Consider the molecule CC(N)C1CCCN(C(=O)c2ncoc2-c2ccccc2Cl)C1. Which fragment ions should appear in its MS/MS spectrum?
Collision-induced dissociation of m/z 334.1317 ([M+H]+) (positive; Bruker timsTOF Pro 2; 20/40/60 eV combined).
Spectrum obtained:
(138.9948, 33) (150.0110, 64)(C8H5ClN+) (178.0059, 22)(C9H5ClNO+) (206.0010, 75)(C10H5ClNO2+) (317.1053, 17)(C17H18ClN2O2+) (334.1319, 100)(C17H21ClN3O2+)
